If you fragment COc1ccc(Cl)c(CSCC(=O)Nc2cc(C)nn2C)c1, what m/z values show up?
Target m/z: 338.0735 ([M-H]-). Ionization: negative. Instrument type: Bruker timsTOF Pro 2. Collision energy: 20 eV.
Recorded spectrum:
# medium (5-30%)
152.084, 304.087
# tall (above 30% of base peak)
110.073, 338.074
Collision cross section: 175.4
